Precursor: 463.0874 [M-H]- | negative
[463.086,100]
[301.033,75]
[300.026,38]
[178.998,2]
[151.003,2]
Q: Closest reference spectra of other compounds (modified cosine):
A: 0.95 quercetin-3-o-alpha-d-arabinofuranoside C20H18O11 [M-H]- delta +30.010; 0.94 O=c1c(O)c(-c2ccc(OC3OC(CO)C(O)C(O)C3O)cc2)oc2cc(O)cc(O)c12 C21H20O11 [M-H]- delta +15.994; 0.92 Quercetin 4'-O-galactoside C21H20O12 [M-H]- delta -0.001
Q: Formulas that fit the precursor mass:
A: C26H22ClO4P (+0.5 ppm), C34H12N2O (-0.6 ppm), C21H20O12 (-1.7 ppm); 211 CHNOPSFCl formulas within 5 ppm
Q: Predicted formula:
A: C21H20O12
Q: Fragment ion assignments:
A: 301.033 C15H9O7-; 300.026 C15H8O7-
Q: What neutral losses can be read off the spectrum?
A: C6H10O5 (an anhydrohexose) to 301.033
Q: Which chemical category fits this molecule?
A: Flavonoids / Flavonoid glycosides
Q: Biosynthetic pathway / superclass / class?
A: Shikimates and Phenylpropanoids / Flavonoids / Flavonols
Q: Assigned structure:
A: O=c1c(OC2OC(CO)C(O)C(O)C2O)c(-c2ccc(O)c(O)c2)oc2cc(O)cc(O)c12
Q: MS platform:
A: Orbitrap ID-X
Q: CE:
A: NCE 20%
